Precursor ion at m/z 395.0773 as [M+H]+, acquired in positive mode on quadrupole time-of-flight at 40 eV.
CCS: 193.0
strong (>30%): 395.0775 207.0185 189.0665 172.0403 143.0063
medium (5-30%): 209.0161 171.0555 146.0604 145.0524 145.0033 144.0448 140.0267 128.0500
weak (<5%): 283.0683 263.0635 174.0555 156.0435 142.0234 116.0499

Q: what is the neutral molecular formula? C19H14ClF3N2O2. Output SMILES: O=C(NC(CC(F)(F)F)c1ccc(Cl)cc1)c1c[nH]c(=O)c2ccccc12.
